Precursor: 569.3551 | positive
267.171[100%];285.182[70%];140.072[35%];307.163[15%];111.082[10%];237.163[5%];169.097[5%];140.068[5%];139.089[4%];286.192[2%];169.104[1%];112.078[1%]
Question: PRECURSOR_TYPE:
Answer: [2M+H]+
Question: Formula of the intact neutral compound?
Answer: C14H24N2O4
Question: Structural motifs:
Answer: carboxylic acid, amide, lactam
Question: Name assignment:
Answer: 4-methyl-2-{[(1-methyl-2-oxopiperidin-4-yl)formamido]methyl}pentanoic acid
Question: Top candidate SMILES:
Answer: CC(C)CC(CNC(=O)C1CCN(C)C(=O)C1)C(=O)O
Question: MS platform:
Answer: Bruker timsTOF Pro 2
Question: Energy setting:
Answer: 40 eV
Question: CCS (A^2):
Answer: 234.6
